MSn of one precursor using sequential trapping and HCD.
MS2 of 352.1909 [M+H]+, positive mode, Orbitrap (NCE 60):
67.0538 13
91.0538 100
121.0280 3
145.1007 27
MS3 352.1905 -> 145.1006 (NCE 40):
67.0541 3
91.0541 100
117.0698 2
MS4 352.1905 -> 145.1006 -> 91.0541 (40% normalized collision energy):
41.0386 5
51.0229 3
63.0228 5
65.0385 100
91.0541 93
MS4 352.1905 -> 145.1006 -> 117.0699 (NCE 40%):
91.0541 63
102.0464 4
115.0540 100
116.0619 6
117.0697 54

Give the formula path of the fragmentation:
C22H26NO3+ -(C11H13NO3)-> C11H13+ -(C4H6)-> C7H7+
C22H26NO3+ -(C11H13NO3)-> C11H13+ -(C2H4)-> C9H9+
- Give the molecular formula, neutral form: C22H25NO3
- Likely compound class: Phenylacetamides
- Structure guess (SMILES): c12ccccc1OC(C(C)NC(=O)C1(c3ccccc3)CCCC1)CO2
